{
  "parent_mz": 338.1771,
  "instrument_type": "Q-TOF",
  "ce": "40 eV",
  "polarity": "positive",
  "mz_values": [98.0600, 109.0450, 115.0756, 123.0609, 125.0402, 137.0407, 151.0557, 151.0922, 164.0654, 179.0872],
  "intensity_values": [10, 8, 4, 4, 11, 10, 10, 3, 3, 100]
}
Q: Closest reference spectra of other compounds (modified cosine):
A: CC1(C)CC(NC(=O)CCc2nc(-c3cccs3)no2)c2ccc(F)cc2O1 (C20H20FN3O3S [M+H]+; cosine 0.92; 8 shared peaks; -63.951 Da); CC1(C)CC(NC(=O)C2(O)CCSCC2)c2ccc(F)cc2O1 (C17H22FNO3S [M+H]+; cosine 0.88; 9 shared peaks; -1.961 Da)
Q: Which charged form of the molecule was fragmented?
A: [M+H]+
Q: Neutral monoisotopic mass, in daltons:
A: 337.1689
Q: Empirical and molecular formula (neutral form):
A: C18H24FNO4
Q: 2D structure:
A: COC1(C(=O)NC2CC(C)(C)Oc3cc(F)ccc32)CCOCC1
